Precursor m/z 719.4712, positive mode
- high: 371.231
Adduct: [2M+Na]+
Formula: C20H32N2O3
Fragments: 371.231 C20H32N2NaO3+
Instrument: Bruker timsTOF Pro 2
Collision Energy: 60 eV
Ccs: 277.8
